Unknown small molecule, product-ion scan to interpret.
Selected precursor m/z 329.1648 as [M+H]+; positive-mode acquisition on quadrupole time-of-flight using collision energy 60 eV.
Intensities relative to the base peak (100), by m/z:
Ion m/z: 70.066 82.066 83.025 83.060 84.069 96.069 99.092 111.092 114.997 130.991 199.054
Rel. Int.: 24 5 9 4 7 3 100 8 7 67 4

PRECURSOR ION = C14H25N4O3S+
FRAGMENTS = 130.991 C3H3N2O2S+, 114.997 C3H3N2OS+, 111.092 C6H11N2+, 99.092 C5H11N2+, 84.069 C4H8N2+, 83.060 C4H7N2+, 82.066 C5H8N+, 70.066 C4H8N+
FORMULA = C14H24N4O3S
NAME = {4-[(1-cyclopentyl-1H-pyrazol-4-yl)sulfonyl]-1-methylpiperazin-2-yl}methanol
SMILES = CN1CCN(S(=O)(=O)c2cnn(C3CCCC3)c2)CC1CO
